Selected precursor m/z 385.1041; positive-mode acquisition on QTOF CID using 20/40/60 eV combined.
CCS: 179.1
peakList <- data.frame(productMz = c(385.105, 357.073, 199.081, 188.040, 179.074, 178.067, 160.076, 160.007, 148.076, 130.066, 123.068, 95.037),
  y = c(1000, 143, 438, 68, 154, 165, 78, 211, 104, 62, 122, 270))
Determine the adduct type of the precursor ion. [M+H]+
From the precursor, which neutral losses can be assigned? C2H4 (ethylene) to 357.073
Assigned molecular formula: C17H18F2N2O4S
Canonical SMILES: CCOc1ccc(S(=O)(=O)N2CCCc3cccc(OC(F)F)c32)cn1
